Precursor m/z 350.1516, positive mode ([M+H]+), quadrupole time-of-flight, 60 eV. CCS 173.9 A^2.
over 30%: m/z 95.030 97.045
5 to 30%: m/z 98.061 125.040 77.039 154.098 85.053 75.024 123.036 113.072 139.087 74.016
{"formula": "C17H20FN3O4", "smiles": "c1(OCC(=O)N2CCOC(c3nnc(C(C)C)o3)C2)ccc(F)cc1", "name": "2-(4-fluorophenoxy)-1-{2-[5-(propan-2-yl)-1,3,4-oxadiazol-2-yl]morpholin-4-yl}ethan-1-one"}
